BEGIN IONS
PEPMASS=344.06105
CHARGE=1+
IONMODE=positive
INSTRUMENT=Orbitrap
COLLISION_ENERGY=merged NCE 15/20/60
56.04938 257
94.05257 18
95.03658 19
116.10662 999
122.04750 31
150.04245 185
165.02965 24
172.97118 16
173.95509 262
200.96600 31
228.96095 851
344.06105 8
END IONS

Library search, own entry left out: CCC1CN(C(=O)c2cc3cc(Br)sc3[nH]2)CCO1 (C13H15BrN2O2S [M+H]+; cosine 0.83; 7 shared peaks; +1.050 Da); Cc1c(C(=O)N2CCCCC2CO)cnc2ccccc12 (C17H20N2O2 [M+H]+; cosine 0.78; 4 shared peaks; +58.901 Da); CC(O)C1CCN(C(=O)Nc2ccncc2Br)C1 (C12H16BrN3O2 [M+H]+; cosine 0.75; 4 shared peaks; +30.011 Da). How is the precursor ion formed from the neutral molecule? [M+H]+. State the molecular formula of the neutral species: C13H18BrN3O3. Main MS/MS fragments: 228.96095 C7H6BrN2O2+, 200.96600 C6H6BrN2O+, 173.95509 C5H5BrNO+, 150.04245 C7H6N2O2+, 122.04750 C6H6N2O+, 116.10662 C6H14NO+, 56.04938 C3H6N+. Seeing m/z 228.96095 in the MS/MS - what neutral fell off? C6H13NO. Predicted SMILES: CC(C)OC1CN(C(=O)Nc2cn(C)cc(Br)c2=O)C1. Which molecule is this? N-(5-bromo-1-methyl-4-oxo-1,4-dihydropyridin-3-yl)-3-(propan-2-yloxy)azetidine-1-carboxamide.
